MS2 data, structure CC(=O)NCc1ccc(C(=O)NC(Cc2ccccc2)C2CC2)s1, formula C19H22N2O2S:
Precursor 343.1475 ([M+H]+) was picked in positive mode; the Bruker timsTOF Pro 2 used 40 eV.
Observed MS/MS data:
tall: [91.0549 [C7H7+], 112.0224 [C5H6NS+], 140.0177 [C6H6NOS+], 182.0283 [C8H8NO2S+]]
medium: [97.0112 [C5H5S+], 105.0706 [C8H9+], 110.9911 [C5H3OS+], 117.0707 [C9H9+], 128.0175 [C5H6NOS+], 130.0787 [C10H10+], 143.0862 [C11H11+], 145.1024 [C11H13+]]
CCS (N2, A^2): 181.7
